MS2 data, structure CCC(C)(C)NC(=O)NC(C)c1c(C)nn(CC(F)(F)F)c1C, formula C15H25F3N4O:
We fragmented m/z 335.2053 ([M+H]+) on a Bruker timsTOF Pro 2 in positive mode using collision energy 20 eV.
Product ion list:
moz 335.2061 | int 100
moz 205.0954 | int 56
moz 179.0797 | int 39
moz 248.1016 | int 16
